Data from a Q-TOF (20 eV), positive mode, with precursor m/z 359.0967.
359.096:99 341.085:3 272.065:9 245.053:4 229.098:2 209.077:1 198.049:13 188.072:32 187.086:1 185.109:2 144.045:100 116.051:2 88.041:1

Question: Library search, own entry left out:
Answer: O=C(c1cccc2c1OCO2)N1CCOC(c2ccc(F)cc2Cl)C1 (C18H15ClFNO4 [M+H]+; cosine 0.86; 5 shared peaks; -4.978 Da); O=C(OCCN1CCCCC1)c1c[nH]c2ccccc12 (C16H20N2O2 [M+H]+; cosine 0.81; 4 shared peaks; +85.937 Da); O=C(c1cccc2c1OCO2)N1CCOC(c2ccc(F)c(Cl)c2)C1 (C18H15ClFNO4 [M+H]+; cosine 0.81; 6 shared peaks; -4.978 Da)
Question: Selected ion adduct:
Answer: [M+H]+
Question: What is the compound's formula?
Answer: C19H16ClFN2O2
Question: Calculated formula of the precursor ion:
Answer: C19H17ClFN2O2+
Question: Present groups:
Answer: amide, nitrile, benzene ring, morpholine, aryl fluoride, aryl chloride
Question: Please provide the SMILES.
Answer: N#CCc1cccc(C(=O)N2CCOC(c3ccc(F)c(Cl)c3)C2)c1
